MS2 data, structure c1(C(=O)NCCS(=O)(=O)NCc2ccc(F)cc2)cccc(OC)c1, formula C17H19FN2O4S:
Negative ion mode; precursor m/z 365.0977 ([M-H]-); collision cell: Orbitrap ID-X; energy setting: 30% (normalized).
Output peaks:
Minor (below 5%): 93.001, 178.087, 170.007
Intermediate (5-30%): 64.970, 63.962, 365.097, 78.985
Dominant (above 30% of base peak): 188.018, 242.048, 150.055
